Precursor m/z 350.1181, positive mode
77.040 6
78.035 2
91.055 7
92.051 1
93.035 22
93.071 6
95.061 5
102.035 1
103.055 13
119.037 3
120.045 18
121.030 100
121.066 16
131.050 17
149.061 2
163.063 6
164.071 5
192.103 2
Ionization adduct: [M+H]+
Elemental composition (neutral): C16H19N3O4S
Can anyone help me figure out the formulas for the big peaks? 121.030 C7H5O2+; 120.045 C7H6NO+; 93.035 C6H5O+
Any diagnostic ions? 77.040 = phenyl
Annotation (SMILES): CCOc1ccccc1C(=O)NCCS(=O)(=O)Nc1ccccn1
Name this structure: 2-ethoxy-N-{2-[(pyridin-2-yl)sulfamoyl]ethyl}benzamide
MS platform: Bruker timsTOF Pro 2
Which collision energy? 60 eV
Collision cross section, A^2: 180.3
